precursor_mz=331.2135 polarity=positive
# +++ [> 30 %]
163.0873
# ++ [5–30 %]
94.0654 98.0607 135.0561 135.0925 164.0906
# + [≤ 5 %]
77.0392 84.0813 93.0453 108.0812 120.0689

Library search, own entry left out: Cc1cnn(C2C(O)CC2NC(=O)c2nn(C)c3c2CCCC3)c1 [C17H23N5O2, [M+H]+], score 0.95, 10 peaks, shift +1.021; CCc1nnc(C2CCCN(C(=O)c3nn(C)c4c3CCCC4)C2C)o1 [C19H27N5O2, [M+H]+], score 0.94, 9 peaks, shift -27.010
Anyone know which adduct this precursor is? [M+H]+
Possible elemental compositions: C10H28ClFN8O (+1.1 ppm), C15H27FN4O3 (-1.5 ppm), C18H26N4O2 (+2.0 ppm), C11H23FN10O (+6.6 ppm), C15H27F5N2 (-9.7 ppm); 19 CHNOPSFCl formulas within 10 ppm
What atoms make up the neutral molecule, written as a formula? C18H26N4O2
Identify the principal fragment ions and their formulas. 163.0873 C9H11N2O+, 135.0561 C7H7N2O+, 94.0654 C6H8N+
Which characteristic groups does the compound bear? amide; pyrrolidine; pyrazole
Annotation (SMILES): Cn1nc2c(c1C(=O)N1CCC(C(=O)N3CCCC3)C1)CCCC2
Instrument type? Bruker timsTOF Pro 2
Which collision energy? 60 eV
CCS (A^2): 181.4
